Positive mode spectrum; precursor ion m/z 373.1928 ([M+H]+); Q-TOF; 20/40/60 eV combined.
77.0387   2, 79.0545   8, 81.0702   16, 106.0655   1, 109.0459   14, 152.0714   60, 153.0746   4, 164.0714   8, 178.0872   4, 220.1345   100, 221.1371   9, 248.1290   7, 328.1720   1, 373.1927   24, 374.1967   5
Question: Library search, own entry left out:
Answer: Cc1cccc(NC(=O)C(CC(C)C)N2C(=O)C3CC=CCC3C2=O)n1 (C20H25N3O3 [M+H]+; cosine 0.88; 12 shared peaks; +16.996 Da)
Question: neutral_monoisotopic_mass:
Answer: 372.1849
Question: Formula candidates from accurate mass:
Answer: C16H28F4N2OS (-0.9 ppm), C21H25FN2O3 (+1.6 ppm), C16H29ClN6S (-2.1 ppm), C13H24N8O5 (-3.9 ppm), C13H26F2N4O6 (+9.4 ppm); 71 CHNOPSFCl formulas within 10 ppm
Question: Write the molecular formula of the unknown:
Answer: C21H25FN2O3
Question: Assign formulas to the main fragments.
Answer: 248.1290 C14H18NO3+, 109.0459 C7H6F+, 81.0702 C6H9+, 79.0545 C6H7+
Question: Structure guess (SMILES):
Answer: CC(C)CC(C(=O)NCc1ccccc1F)N1C(=O)C2CC=CCC2C1=O
Question: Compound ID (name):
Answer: 2-(1,3-dioxo-2,3,3a,4,7,7a-hexahydro-1H-isoindol-2-yl)-N-[(2-fluorophenyl)methyl]-4-methylpentanamide
